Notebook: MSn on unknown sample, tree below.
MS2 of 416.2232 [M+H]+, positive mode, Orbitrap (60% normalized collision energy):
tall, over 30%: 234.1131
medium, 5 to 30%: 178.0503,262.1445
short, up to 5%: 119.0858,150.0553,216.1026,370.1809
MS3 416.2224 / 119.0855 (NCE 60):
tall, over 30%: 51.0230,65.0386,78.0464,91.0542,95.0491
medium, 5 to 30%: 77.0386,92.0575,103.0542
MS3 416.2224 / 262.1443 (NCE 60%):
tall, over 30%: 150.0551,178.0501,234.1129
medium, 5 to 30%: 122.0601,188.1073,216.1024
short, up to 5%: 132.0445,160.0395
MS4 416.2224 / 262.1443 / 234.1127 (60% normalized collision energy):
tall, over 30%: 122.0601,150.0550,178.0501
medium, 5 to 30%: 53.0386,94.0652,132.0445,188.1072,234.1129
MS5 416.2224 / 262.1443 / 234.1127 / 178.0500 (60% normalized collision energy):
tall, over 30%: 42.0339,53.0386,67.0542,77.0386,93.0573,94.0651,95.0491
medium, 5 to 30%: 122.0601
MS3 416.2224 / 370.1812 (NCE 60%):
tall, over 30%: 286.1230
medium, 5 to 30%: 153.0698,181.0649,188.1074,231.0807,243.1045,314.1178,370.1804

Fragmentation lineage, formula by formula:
C27H30NO3+, minus C18H19NO3 gives C9H11+
C27H30NO3+, minus C12H10 gives C15H20NO3+, minus C2H4 gives C13H16NO3+, minus C4H8 gives C9H8NO3+
C27H30NO3+, minus C2H6O gives C25H24NO2+
{"formula": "C27H29NO3", "class": "Phenylquinolines", "smiles": "CCOC(=O)C1=C(C)NC2=C(C(=O)CC(C)(C)C2)C1c1ccc(-c2ccccc2)cc1", "name": "ITD-1"}
